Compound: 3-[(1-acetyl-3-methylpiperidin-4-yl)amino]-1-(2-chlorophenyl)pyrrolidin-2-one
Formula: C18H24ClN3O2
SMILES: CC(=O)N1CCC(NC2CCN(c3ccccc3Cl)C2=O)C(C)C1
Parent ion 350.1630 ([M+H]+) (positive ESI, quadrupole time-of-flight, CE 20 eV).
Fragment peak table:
98.097/41, 140.027/5, 140.108/31, 183.150/14, 211.064/17, 223.064/81, 332.154/9, 350.164/100
CCS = 178.8
